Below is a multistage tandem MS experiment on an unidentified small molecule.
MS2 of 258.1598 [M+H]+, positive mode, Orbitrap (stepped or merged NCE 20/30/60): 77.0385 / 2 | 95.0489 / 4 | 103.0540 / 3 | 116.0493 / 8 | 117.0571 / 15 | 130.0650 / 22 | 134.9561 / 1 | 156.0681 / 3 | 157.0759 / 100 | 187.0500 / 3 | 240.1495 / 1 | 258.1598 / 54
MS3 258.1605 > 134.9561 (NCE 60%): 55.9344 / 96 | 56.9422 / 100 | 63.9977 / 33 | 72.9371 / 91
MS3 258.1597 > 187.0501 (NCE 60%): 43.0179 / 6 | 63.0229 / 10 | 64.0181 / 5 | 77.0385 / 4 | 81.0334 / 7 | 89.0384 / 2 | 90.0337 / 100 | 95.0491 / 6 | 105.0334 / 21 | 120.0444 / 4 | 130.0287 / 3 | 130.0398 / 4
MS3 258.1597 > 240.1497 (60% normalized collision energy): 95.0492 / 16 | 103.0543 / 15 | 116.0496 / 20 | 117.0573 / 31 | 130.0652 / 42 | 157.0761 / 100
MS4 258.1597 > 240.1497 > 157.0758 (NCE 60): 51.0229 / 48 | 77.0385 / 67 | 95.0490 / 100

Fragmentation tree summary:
C15H20N3O+ -(H2O)-> C15H18N3+ -(C5H9N)-> C10H9N2+
FORMULA: C15H19N3O
SMILES: C1(O)CCN(Cc2ccn(-c3ccccc3)n2)CC1
